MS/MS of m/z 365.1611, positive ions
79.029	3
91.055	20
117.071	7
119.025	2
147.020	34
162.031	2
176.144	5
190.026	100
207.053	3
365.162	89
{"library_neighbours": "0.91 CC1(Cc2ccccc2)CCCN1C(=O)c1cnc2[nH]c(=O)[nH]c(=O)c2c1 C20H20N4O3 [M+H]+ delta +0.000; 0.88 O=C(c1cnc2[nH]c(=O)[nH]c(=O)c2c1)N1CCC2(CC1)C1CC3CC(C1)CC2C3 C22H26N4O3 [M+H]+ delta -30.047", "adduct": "[M+H]+", "formula": "C20H20N4O3", "name": "6-[2-(2-phenylethyl)pyrrolidine-1-carbonyl]-1H,2H,3H,4H-pyrido[2,3-d]pyrimidine-2,4-dione", "smiles": "c1cccc(CCC2CCCN2C(=O)c2cnc3[nH]c(=O)[nH]c(=O)c3c2)c1", "instrument": "Bruker timsTOF Pro 2", "collision_energy": "stepped 20/40/60 eV", "ccs": "186.7"}
